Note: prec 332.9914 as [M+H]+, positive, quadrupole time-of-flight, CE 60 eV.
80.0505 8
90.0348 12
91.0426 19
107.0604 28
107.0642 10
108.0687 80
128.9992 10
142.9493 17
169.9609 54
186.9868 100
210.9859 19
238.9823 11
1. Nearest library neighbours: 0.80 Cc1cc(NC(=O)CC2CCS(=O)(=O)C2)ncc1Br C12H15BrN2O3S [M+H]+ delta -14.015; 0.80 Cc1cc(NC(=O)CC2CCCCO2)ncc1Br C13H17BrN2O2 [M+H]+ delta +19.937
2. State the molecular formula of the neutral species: C11H13BrN2O3S
3. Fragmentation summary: 210.9859 C8H8BrN2+, 186.9868 C6H8BrN2+, 169.9609 C6H5BrN+, 108.0687 C6H8N2+, 107.0604 C6H7N2+
4. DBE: 6
5. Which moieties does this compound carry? amide, sulfone, pyridine, aryl bromide
6. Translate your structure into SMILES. Cc1cnc(NC(=O)C2CCS(=O)(=O)C2)c(Br)c1
